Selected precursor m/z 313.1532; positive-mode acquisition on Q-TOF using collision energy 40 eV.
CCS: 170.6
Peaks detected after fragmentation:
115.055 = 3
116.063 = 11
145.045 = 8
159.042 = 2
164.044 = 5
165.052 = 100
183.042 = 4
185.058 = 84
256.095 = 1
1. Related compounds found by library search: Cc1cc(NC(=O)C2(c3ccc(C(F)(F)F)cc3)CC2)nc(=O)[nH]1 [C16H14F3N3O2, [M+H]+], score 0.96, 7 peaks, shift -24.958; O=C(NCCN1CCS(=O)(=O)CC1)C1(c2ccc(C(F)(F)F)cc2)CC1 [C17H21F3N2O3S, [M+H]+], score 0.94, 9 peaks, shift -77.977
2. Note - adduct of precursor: [M+H]+
3. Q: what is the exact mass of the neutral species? 312.1449
4. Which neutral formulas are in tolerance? C16H19F3N2O (+3.1 ppm), C11H20N8OS (-6.9 ppm), C9H16F4N8 (+8.1 ppm), C13H28O4S2 (+9.7 ppm); 35 CHNOPSFCl formulas within 10 ppm
5. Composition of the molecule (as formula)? C16H19F3N2O
6. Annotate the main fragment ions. 185.058 C10H8F3+, 183.042 C10H6F3+, 145.045 C10H6F+
7. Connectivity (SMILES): CC1CN(C(=O)C2(c3cccc(C(F)(F)F)c3)CC2)CCN1
